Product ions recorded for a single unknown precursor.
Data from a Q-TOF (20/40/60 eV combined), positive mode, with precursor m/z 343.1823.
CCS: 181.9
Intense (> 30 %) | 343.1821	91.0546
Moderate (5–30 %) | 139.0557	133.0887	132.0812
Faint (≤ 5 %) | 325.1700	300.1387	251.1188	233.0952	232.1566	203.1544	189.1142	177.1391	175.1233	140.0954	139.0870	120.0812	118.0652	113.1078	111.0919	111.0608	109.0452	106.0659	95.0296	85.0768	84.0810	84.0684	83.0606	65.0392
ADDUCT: [M+H]+
NEUTRAL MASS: 342.1744
PRECURSOR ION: C20H24FN2O2+
FRAGMENTS: 140.0954 C7H12N2O+, 139.0557 C8H8FO+, 133.0887 C9H11N+, 132.0812 C9H10N+, 120.0812 C8H10N+, 91.0546 C7H7+
DIAGNOSTIC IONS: 109.0452 = fluorobenzyl, 91.0546 = benzyl/tropylium
FORMULA: C20H23FN2O2
RDBE: 10
GROUPS: amide; tertiary amine; benzene ring; piperazine; aryl fluoride
NAME: 1-(4-benzylpiperazin-1-yl)-2-(2-fluorophenoxy)propan-1-one
SMILES: CC(Oc1ccccc1F)C(=O)N1CCN(Cc2ccccc2)CC1
